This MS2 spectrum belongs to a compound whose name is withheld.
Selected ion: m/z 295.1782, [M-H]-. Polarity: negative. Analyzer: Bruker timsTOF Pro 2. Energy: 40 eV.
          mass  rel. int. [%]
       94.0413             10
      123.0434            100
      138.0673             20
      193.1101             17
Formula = C14H24N4O3
Smiles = Cc1noc(C2CN(C(CC(C)C)C(=O)O)CCN2C)n1
